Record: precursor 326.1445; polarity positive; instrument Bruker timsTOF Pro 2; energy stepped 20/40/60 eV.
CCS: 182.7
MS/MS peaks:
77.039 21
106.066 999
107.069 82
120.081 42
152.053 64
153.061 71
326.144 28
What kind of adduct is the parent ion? [M+H]+
Exact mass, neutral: 325.1361
Any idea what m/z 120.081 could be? C8H10N+
Neutral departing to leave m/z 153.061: C9H9N4
Peaks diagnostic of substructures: 77.039 = phenyl
Which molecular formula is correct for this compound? C17H19N5S
Anyone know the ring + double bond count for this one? 11
Q: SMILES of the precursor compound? Cc1ccc(-n2nnnc2SCCCc2ccncc2)cc1C
